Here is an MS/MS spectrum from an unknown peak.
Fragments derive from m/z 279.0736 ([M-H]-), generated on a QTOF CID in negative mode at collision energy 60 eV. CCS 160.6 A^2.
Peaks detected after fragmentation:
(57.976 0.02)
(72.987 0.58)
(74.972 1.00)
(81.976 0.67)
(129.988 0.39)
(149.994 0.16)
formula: C9H14F2N4O2S
smiles: CC(C)C(O)CNC(=O)Nc1nnc(C(F)F)s1
